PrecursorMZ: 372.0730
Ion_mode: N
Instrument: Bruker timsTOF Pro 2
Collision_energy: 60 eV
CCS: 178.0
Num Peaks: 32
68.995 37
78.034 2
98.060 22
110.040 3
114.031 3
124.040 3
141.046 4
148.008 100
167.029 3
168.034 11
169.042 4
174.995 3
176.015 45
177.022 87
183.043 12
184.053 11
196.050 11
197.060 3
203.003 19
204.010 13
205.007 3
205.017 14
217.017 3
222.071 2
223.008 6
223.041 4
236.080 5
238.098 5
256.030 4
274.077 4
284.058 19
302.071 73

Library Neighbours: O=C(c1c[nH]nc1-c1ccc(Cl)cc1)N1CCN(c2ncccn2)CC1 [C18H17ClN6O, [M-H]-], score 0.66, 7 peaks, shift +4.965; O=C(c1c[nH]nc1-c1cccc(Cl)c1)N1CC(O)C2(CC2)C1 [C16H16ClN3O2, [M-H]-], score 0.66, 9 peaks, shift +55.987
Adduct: [M-H]-
Formula: C16H15ClF3N3O2
Fragments: 302.071 C15H13ClN3O2-, 284.058 C15H11ClN3O-, 177.022 C9H6ClN2-, 98.060 C5H8NO-, 68.995 CF3-
Smiles: c1ccc(Cl)cc1-c1n[nH]cc1C(=O)N1CCCC(O)(C(F)(F)F)C1
